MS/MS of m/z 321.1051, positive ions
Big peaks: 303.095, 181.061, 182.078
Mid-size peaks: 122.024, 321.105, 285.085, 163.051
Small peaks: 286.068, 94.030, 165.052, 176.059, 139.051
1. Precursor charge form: [M+H]+
2. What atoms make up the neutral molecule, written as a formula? C16H14F2N2O3
3. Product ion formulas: 303.095 C16H13F2N2O2+, 182.078 C10H10F2N+, 181.061 C8H9N2O3+
4. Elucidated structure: O=C(c1ncccc1O)N1CC(O)CC1c1cc(F)ccc1F
5. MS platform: Bruker timsTOF Pro 2
6. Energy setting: 20 eV
7. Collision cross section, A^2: 165.9
